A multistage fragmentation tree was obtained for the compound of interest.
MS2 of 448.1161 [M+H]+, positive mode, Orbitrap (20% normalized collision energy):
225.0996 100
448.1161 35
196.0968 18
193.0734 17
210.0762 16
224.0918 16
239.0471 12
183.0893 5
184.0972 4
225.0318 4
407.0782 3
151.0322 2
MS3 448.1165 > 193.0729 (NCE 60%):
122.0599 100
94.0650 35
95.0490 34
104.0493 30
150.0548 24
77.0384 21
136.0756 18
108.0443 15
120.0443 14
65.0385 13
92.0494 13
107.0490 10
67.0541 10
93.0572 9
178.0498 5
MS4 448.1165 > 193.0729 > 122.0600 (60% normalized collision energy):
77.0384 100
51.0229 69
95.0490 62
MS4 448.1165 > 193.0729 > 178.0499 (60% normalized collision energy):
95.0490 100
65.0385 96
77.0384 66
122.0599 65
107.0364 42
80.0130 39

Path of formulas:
C22H23ClNO7+ -(C12H12ClO4)-> C10H11NO3+ -(C3H3O2)-> C7H8NO+
C22H23ClNO7+ -(C12H12ClO4)-> C10H11NO3+ -(CH3)-> C9H8NO3+
Based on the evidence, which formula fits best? C22H22ClNO7
Any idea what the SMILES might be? COc1cc(NC(=O)COc2cc3oc(=O)c(C)c(C)c3cc2Cl)cc(OC)c1OC
